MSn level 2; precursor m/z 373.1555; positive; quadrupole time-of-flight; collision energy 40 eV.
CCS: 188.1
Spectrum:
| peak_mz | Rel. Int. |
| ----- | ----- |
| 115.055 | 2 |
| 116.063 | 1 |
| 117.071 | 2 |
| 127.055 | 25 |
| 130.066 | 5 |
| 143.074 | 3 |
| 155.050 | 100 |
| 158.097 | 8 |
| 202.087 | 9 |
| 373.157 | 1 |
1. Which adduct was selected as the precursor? [M+H]+
2. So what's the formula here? C23H20N2O3
3. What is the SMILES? O=C(c1cccc2ccccc12)N1CCc2c(cccc2N2CCOC2=O)C1
